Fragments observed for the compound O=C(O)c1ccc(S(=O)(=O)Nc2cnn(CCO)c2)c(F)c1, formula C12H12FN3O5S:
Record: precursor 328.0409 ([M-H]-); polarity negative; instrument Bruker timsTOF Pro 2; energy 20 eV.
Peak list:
158.9924:7 219.0113:16 264.0456:35 284.0518:100 328.0421:32
CCS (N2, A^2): 160.2
